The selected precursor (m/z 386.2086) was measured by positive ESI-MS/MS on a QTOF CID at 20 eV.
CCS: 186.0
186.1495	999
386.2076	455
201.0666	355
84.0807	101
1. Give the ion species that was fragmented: [M+H]+
2. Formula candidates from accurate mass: C21H33ClFNS (+1.8 ppm), C21H27N3O4 (+3.0 ppm), C21H30ClF2NO (+7.6 ppm); 60 CHNOPSFCl formulas within 10 ppm
3. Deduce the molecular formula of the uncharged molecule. C21H27N3O4
4. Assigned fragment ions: 201.0666 C11H9N2O2+; 186.1495 C10H20NO2+; 84.0807 C5H10N+
5. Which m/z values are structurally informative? 84.0807 = tetrahydropyridinium (piperidine type)
6. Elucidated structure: O=C(CCc1nc2ccccc2c(=O)[nH]1)N1CCC(OCC2CCCO2)CC1
